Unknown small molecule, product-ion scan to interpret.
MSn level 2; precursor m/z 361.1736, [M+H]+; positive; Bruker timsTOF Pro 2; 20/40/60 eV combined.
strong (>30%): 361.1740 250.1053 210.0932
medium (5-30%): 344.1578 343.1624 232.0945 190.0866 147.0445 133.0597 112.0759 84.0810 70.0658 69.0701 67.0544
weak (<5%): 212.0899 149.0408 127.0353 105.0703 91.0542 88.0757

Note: [M+H]+ assumed; M = 361.1736 - 1.0073 = 360.1663 Da.
The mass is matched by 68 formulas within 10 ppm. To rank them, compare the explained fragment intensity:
C17H23F3N2O3 +0.7 ppm, 98%
C15H20N8O3 +1.4 ppm, 98%
C13H25N6O4P -3.2 ppm, 98%
C19H24N2O5 -6.1 ppm, 97%
C20H22F2N2O2 +3.9 ppm, 95%
Fragment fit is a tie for C17H23F3N2O3 and C15H20N8O3. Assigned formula C17H23F3N2O3 (+0.7 ppm, RDBE 6).
Given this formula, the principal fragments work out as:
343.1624 C17H22F3N2O2+, loss of water (H2O)
250.1053 C11H15F3NO2+, loss of C6H9NO
232.0945 C11H13F3NO+, loss of C6H11NO2
190.0866 C11H12NO2+, loss of C6H12F3NO
147.0445 C9H7O2+, loss of C8H17F3N2O
112.0759 C6H10NO+, loss of C11H14F3NO2
84.0810 C5H10N+, loss of C12H14F3NO3
70.0658 C4H8N+, loss of C13H16F3NO3
67.0544 C5H7+, loss of C12H17F3N2O3
Likely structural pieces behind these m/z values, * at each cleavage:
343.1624 *C(COc1ccccc1C(F)(F)F)CN(C)C(=O)C1CCC(N)C1
250.1053 *N(C)CC(O)COc1ccccc1C(F)(F)F
232.0945 *C(COc1ccccc1C(F)(F)F)CN(*)C
147.0445 *CC(O)COc1ccccc1*
The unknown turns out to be 3-amino-N-{2-hydroxy-3-[2-(trifluoromethyl)phenoxy]propyl}-N-methylcyclopentane-1-carboxamide; its formula is C17H23F3N2O3 and its SMILES is CN(CC(O)COc1ccccc1C(F)(F)F)C(=O)C1CCC(N)C1.
Other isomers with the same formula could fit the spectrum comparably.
